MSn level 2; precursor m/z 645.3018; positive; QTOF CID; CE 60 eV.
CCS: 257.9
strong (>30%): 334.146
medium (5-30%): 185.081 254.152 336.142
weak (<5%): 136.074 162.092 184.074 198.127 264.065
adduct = [2M+Na]+
neutral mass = 311.1555
formula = C16H25NO3S
fragments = 334.146 C16H25NNaO3S+, 254.152 C15H21NNaO+
groups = amide, sulfone, benzene ring
smiles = CCC(CC)N(C(=O)C(C)S(C)(=O)=O)c1cccc(C)c1
